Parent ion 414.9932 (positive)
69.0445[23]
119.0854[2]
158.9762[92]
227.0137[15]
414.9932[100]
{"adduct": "[M+H]+", "neutral_mass": "413.9860", "formula": "C18H14Cl4N2O", "fragments": "227.0137 C10H9Cl2N2+; 158.9762 C7H5Cl2+; 69.0445 C3H5N2+", "class": "Benzenoids > Benzene and substituted derivatives > Benzylethers", "name": "Isoconazole", "smiles": "Clc1ccc(C(Cn2ccnc2)OCc2c(Cl)cccc2Cl)c(Cl)c1", "instrument": "Orbitrap ID-X", "collision_energy": "20% (normalized)"}
